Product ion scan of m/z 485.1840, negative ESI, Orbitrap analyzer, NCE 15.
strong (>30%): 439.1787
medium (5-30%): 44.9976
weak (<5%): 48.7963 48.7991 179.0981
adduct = [M+HCOO]-
neutral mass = 440.1860
precursor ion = C24H26FN4O6-
fragments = 439.1787 C23H24FN4O4-
neutral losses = CH2O2 (formic acid from the adduct) to 439.1787
formula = C23H25FN4O4
rdbe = 13
groups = lactam; aniline nitrogen; urea; benzene ring; piperazine; aryl fluoride
smiles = O=C(NC1CC(=O)N(c2ccc3c(c2)OCCO3)C1)N1CCN(c2ccc(F)cc2)CC1
